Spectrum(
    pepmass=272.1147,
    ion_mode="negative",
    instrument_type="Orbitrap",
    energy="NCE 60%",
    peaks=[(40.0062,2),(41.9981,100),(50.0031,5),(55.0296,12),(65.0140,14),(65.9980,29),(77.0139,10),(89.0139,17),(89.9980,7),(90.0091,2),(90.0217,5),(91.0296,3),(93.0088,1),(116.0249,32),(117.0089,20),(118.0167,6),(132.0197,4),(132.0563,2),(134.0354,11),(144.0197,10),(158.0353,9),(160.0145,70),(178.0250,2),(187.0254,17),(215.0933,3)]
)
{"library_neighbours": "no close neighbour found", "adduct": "[M-H]-", "neutral_mass": "273.1226", "candidate_formulas": "C9H20FNO7 (-1.5 ppm), C13H15N5O2 (-2.2 ppm), C12H19NO6 (+2.7 ppm), C10H21F2NO3S (+3.5 ppm); 8 CHNOPSFCl formulas within 5 ppm", "formula": "C13H15N5O2", "diagnostic_ions": "41.9981 = cyanate", "smiles": "Cc1noc(-c2ccc(NC(=O)N3CCCC3)cn2)n1"}
